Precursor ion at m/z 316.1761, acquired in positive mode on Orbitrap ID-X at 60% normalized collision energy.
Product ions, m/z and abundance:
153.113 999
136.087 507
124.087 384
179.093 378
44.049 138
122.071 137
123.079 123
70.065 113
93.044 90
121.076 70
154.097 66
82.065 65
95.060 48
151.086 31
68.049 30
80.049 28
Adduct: [M+H]+
Formula: C16H21N5O2
Smiles: COc1ccc(NC(=O)NCc2nccc(N(C)C)n2)c(C)c1
